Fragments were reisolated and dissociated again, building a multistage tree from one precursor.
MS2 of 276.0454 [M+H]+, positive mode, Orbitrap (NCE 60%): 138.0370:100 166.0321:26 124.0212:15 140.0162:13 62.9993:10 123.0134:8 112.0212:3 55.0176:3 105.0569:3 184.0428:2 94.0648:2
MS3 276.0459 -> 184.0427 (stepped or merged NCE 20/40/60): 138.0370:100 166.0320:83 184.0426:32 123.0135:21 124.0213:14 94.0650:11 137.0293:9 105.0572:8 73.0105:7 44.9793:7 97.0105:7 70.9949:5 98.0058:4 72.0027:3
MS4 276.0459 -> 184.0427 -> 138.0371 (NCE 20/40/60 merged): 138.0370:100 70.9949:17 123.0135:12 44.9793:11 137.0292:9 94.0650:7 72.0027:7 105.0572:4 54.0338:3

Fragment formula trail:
C11H15ClNO3S+ -(C3H5ClO)-> C8H10NO2S+ -(CH2O2)-> C7H8NS+
formula	C11H14ClNO3S
smiles	CCOC(=O)C(=C(O)C(C)Cl)c1nc(C)cs1
